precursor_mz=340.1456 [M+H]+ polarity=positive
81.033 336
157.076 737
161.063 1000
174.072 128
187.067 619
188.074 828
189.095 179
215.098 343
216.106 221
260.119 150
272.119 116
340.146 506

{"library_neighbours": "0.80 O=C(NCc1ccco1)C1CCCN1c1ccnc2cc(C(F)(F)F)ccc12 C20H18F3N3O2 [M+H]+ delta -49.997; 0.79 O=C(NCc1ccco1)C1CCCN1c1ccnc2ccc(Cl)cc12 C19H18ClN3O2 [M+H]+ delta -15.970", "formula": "C19H18FN3O2", "smiles": "O=C(NCc1ccco1)C1CCCN1c1ccnc2c(F)cccc12", "instrument": "Orbitrap ID-X", "collision_energy": "NCE 45%"}
